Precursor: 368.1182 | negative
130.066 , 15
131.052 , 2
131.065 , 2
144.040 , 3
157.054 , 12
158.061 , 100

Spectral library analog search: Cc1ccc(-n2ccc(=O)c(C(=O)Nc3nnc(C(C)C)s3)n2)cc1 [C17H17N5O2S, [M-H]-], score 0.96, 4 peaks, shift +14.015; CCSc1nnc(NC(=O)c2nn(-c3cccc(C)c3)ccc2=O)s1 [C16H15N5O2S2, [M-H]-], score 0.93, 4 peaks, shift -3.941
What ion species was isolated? [M-H]-
Formula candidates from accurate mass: C17H21ClFN3O3 (-0.2 ppm), C18H19N5O2S (-1.3 ppm), C14H22ClF2N3O4 (-3.3 ppm), C14H19N5O7 (-8.1 ppm), C10H24ClN9S2 (-8.1 ppm); 90 CHNOPSFCl formulas within 10 ppm
Neutral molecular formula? C18H19N5O2S
Which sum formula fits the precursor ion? C18H18N5O2S-
Structure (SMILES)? c1cn(-c2ccc(C)cc2)nc(C(=O)Nc2nnc(CC(C)C)s2)c1=O
MS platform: Bruker timsTOF Pro 2
Collision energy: 60 eV
CCS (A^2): 285.5
